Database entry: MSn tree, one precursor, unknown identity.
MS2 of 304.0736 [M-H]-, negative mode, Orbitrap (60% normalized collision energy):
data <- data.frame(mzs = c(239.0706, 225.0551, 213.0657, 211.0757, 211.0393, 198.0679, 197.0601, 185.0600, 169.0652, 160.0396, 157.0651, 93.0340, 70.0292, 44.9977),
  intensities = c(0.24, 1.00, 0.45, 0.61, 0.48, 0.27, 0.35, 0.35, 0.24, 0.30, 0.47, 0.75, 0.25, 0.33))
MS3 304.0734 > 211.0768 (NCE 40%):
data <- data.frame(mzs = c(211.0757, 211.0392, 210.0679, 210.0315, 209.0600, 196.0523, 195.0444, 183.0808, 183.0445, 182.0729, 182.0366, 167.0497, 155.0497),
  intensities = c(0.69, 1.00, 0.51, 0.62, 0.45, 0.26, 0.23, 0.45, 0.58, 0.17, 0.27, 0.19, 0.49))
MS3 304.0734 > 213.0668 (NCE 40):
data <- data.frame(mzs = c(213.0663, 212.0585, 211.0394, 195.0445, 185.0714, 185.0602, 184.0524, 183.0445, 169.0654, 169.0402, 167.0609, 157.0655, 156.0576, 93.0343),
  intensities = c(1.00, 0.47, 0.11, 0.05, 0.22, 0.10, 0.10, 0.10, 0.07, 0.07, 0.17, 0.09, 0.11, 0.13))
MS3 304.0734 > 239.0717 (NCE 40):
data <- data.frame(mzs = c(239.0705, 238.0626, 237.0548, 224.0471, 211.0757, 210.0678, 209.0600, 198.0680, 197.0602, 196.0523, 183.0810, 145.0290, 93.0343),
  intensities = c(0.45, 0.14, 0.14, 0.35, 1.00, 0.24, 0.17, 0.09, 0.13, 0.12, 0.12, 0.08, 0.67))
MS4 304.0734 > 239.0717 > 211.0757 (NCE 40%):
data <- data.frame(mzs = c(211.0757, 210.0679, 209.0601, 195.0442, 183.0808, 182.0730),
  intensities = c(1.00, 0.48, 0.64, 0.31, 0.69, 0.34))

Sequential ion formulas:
C16H15ClNO3- -(C2H4ClNO)-> C14H11O2-
C16H15ClNO3- -(CH4ClN)-> C15H11O3- -(CO)-> C14H11O2-
- From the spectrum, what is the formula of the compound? C16H16ClNO3
- What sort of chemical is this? Organoheterocyclic compounds / Benzazepines
- Name: fenoldopam
- Canonical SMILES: N1CCc2c(cc(O)c(O)c2Cl)C(c2ccc(O)cc2)C1
